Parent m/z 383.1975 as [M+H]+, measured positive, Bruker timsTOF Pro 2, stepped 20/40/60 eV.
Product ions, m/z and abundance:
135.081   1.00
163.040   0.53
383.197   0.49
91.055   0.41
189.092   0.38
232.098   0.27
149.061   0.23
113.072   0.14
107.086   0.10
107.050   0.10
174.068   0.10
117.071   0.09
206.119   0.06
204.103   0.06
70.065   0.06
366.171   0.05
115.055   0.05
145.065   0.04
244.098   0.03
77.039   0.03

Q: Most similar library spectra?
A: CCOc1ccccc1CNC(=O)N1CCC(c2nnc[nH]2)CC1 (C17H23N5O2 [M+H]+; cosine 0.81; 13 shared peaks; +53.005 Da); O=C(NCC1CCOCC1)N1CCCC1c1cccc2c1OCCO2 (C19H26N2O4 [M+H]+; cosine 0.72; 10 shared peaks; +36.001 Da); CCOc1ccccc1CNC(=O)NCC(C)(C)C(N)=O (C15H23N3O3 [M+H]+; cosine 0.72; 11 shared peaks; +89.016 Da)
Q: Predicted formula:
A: C22H26N2O4
Q: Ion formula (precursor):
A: C22H27N2O4+
Q: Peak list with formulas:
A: 189.092 C12H13O2+; 135.081 C9H11O+; 91.055 C7H7+
Q: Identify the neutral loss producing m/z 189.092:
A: C10H14N2O2
Q: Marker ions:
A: 91.055 = benzyl/tropylium
Q: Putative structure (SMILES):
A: CCOc1ccccc1CNC(=O)N1CCCC1c1cccc2c1OCCO2
Q: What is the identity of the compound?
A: 2-(2,3-dihydro-1,4-benzodioxin-5-yl)-N-[(2-ethoxyphenyl)methyl]pyrrolidine-1-carboxamide
